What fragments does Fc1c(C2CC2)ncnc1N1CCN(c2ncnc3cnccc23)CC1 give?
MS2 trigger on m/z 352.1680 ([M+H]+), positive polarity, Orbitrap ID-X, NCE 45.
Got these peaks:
# m/z|RelativeIntensity [%]
96.044|9
146.071|22
160.087|2
173.082|100
180.093|31
186.103|7
199.098|53
206.109|91
207.104|13
352.168|9
